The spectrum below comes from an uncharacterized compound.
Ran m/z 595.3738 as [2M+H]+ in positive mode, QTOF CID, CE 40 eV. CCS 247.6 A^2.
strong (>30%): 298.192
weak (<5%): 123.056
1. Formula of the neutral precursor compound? C18H23N3O
2. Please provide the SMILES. CCn1ccc(C(=O)N2CCC(Cc3ccccc3)CC2)n1
